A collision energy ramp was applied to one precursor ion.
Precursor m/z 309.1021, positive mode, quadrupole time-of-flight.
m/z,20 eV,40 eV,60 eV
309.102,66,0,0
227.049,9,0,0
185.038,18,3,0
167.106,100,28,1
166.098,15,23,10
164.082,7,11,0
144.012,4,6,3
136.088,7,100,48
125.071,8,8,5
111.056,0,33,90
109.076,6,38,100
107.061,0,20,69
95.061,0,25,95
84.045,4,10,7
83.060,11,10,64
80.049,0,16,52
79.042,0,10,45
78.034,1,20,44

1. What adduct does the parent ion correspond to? [M+H]+
2. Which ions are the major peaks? 185.038 C7H9N2O2S+; 166.098 C8H12N3O+; 164.082 C8H10N3O+; 136.088 C7H10N3+; 111.056 C5H7N2O+; 109.076 C6H9N2+; 107.061 C6H7N2+; 95.061 C5H7N2+
3. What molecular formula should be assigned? C13H16N4O3S
4. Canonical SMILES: Cn1cc(C2CN(S(=O)(=O)c3cccnc3)CCO2)cn1
